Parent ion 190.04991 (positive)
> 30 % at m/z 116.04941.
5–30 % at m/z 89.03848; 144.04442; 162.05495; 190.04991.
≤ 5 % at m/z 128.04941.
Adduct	[M+H]+
Candidate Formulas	C10H7NO3 (+0.2 ppm), C8H9F2NS (+1.4 ppm), C5H10F3NOS (-4.7 ppm), C5H8ClN5O (+4.7 ppm)
Formula	C10H7NO3
Precursor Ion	C10H8NO3+
Smiles	O=C(O)c1coc(-c2ccccc2)n1
Instrument	Orbitrap ID-X
Collision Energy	45% (normalized)
